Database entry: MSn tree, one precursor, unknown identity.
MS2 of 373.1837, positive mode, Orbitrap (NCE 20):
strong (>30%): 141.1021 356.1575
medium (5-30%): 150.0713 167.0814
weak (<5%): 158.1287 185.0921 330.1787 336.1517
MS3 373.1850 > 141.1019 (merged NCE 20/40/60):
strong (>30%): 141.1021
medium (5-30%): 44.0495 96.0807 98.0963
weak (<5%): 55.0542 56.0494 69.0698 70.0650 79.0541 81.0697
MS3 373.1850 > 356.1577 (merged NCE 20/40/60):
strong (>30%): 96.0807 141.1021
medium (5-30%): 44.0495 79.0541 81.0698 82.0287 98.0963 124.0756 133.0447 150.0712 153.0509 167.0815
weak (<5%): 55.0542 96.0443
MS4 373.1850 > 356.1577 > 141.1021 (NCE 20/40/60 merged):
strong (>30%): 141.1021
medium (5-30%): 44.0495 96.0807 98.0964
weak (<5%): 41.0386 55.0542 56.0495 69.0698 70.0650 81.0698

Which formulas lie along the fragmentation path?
C17H24F3N4O2+ -(C10H11F3N2O)-> C7H13N2O+
C17H24F3N4O2+ -(H3N)-> C17H21F3N3O2+ -(C10H8F3NO)-> C7H13N2O+
- Which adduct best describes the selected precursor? [M+H]+
- what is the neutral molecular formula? C17H23F3N4O2
- Elucidated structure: NC(=O)NCC1CCCN(C(=O)NCCc2ccccc2C(F)(F)F)C1
